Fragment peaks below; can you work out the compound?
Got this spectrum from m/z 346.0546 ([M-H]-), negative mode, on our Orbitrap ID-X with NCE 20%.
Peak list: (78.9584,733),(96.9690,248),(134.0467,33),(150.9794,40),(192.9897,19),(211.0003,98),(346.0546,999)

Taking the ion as [M-H]-, the neutral mass is 346.0546 + 1.0073 = 347.0619 Da.
Candidate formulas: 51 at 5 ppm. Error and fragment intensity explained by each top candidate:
C10H17ClF2N3O4P +1.6 ppm, 97%
C8H16F2N5O4PS -2.9 ppm, 100%
C10H14N5O7P -3.5 ppm, 100%
C8H13F3N5O5P +3.6 ppm, 100%
Fragment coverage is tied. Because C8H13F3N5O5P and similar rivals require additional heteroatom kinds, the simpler C10H14N5O7P is chosen (-3.5 ppm; RDBE 7).
Assign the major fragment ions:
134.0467 C5H4N5-, loss of C5H9O7P; deprotonated adenine
96.9690 H2O4P-, loss of C10H11N5O3; dihydrogen phosphate
78.9584 O3P-, loss of C10H13N5O4; metaphosphate
Structural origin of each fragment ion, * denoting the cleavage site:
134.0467 *n1cnc2c(N)ncnc21
96.9690 *OP(=O)(O)O
78.9584 *P(=O)(O)O
What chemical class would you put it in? Purine nucleotides / Purine ribonucleotides
Here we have 5'-adenylic acid, C10H14N5O7P, whose SMILES is Nc1ncnc2c1ncn2C1OC(COP(=O)(O)O)C(O)C1O.
